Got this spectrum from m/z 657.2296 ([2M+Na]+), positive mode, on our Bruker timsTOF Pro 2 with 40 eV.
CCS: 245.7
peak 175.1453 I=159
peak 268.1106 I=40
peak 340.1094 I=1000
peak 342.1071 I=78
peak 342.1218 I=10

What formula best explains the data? C16H19N3O2S. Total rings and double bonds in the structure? 9. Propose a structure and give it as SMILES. O=C(Nc1csnc1-c1ccccc1)N1CCC(CO)CC1.
